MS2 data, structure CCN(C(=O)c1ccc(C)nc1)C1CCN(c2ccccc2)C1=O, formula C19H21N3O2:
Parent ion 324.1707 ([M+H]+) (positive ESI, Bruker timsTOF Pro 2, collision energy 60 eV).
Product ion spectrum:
0-5%: m/z 132.081 [C9H10N+], 104.050 [C7H6N+], 77.039 [C6H5+]
5-30%: m/z 122.060 [C7H8NO+], 120.045 [C7H6NO+], 106.066 [C7H8N+], 94.065 [C6H8N+], 65.039 [C5H5+]
30-100%: m/z 92.050 [C6H6N+]
CCS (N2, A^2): 182.0
